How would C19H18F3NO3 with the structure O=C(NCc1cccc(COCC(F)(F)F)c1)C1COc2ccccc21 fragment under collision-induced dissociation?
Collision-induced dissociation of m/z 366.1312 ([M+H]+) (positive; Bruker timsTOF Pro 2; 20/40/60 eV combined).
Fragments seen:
**TALL** 266.1183 221.0972 203.0690 [C10H10F3O+] 105.0707
**MEDIUM** 209.0969 193.1018 178.0784 131.0498 120.0820 119.0500 103.0549 91.0552 79.0548 77.0394 [C3H6FO+]
**SHORT** 249.0911 [C17H13O2+] 248.1072 [C17H14NO+] 223.1119 146.0610 145.0291 133.0656
CCS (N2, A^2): 178.8
